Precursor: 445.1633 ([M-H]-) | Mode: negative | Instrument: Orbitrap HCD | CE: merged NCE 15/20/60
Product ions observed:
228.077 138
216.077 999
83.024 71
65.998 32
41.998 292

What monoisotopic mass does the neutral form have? 446.1703
Formula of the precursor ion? C23H21N6O4-
Propose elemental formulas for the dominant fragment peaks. 41.998 CNO-
What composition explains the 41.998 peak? CNO-
Name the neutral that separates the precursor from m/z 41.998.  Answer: C22H21N5O3
Are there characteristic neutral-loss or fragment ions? 41.998 = cyanate
Best-fit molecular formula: C23H22N6O4
How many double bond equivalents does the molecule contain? 16
Structural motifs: aniline nitrogen; benzene ring; pyrimidine
Annotated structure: [nH]1c(=O)c(Cc2c(N)n(Cc3ccccc3)c(=O)[nH]c2=O)c(N)n(Cc2ccccc2)c1=O
